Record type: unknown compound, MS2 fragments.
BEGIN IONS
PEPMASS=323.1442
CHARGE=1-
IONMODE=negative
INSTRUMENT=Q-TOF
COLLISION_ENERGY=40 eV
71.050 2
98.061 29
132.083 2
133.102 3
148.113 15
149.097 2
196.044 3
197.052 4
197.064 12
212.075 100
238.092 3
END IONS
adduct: [M-H]-
formula: C16H24N2O3S
smiles: C=CCNC(=O)CCNS(=O)(=O)c1ccc(C(C)(C)C)cc1
